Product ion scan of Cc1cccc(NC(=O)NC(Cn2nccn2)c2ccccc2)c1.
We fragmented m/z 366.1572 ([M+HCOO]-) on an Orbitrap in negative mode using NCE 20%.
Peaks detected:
High (over 30%): 44.998,68.025 [C2H2N3-],106.065 [C7H8N-],251.118 [C16H15N2O-]
Mid (5 to 30%): 118.065 [C8H8N-]
Low (up to 5%): 41.998 [CNO-],320.151 [C18H18N5O-]
